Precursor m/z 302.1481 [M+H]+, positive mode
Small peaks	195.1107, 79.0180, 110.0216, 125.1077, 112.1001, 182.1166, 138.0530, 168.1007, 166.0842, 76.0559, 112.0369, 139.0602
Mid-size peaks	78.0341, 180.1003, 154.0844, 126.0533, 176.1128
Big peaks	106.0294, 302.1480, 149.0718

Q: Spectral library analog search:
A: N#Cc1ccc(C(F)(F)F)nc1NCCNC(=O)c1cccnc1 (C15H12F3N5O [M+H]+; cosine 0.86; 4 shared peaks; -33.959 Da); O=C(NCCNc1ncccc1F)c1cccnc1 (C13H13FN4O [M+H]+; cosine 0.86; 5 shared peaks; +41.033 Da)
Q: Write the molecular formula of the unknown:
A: C14H18F3N3O
Q: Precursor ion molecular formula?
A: C14H19F3N3O+
Q: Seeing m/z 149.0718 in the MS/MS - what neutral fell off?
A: C6H10F3N
Q: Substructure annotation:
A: tertiary amine, nitrile, piperazine, furan, trifluoromethyl
Q: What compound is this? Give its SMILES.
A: CC1(C)CN(CC(F)(F)F)CCN1Cc1ccc(C#N)o1
Q: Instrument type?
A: Bruker timsTOF Pro 2
Q: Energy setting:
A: 20/40/60 eV combined
Q: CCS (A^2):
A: 168.7
